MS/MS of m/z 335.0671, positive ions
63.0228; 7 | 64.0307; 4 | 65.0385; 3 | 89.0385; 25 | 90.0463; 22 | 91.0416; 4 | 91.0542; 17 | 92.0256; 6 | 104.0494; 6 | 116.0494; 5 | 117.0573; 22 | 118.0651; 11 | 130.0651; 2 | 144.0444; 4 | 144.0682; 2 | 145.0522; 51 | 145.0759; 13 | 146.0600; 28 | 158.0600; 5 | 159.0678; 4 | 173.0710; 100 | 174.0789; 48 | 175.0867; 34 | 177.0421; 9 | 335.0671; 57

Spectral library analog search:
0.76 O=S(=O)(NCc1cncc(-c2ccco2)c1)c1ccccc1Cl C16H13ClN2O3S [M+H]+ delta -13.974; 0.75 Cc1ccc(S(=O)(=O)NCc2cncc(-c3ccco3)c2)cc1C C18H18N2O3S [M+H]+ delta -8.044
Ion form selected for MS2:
[M+H]+
neutral_monoisotopic_mass:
334.0599
Which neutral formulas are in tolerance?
C13H13F3N2O3S (-0.2 ppm), C12H24Cl2O2S2 (+1.0 ppm), C21H9F3O (-2.2 ppm); 51 CHNOPSFCl formulas within 5 ppm
Which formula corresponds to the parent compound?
C13H13F3N2O3S
Major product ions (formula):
175.0867 C10H11N2O+; 174.0789 C10H10N2O+; 173.0710 C10H9N2O+; 146.0600 C9H8NO+; 145.0522 C9H7NO+
Count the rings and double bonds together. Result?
7
SMILES:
O=S(=O)(CCC(F)(F)F)NCc1cncc(-c2ccco2)c1
Instrument:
Orbitrap ID-X, MSn scans merged into one pseudo-MS2
Which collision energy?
NCE 20/40/45/60 merged
